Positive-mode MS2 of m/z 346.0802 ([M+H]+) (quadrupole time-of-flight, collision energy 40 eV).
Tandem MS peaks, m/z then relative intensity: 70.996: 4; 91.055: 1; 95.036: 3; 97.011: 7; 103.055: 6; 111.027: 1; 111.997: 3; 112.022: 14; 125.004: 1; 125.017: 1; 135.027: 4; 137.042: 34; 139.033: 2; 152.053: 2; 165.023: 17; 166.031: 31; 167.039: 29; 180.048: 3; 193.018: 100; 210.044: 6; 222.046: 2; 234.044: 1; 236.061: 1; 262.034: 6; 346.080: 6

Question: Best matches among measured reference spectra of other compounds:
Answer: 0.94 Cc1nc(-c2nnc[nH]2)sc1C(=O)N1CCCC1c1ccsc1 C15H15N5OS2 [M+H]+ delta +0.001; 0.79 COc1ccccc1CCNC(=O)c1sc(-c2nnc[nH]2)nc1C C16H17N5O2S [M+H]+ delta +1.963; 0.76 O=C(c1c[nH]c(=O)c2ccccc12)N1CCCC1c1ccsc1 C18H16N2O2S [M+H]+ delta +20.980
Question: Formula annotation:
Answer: C15H15N5OS2
Question: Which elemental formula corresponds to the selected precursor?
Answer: C15H16N5OS2+
Question: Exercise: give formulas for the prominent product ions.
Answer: 193.018 C7H5N4OS+; 166.031 C8H8NOS+; 137.042 C8H9S+
Question: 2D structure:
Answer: Cc1nc(-c2nnc[nH]2)sc1C(=O)N1CCCC1c1cccs1
